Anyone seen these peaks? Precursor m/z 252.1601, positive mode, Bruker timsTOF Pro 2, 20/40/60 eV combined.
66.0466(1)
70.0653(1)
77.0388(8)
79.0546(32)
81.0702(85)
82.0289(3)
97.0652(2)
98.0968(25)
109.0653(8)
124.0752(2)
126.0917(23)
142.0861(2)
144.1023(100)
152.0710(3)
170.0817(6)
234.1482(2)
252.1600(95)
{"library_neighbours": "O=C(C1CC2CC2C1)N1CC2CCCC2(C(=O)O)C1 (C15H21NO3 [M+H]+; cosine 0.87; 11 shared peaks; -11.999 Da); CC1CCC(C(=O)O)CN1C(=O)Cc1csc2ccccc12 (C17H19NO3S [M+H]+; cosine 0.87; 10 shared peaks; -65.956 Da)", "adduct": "[M+H]+", "candidate_formulas": "C14H21NO3 (+2.7 ppm), C8H22N5O2P (+6.8 ppm), C7H18FN7O2 (+8.8 ppm); 8 CHNOPSFCl formulas within 10 ppm", "formula": "C14H21NO3", "name": "1-(cyclohex-3-ene-1-carbonyl)-6-methylpiperidine-3-carboxylic acid", "smiles": "CC1CCC(C(=O)O)CN1C(=O)C1CC=CCC1"}
